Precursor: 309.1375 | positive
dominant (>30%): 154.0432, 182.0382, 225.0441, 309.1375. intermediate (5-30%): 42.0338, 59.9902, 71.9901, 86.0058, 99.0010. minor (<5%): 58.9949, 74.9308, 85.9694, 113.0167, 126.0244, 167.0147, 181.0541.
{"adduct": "[M+H]+", "formula": "C14H20N4O2S", "smiles": "C(CCCCC)n1c(=O)c2c(nc3n2CCS3)n(C)c1=O", "instrument": "Orbitrap ID-X, MSn scans merged into one pseudo-MS2", "collision_energy": "NCE 20/40/45/60 merged"}
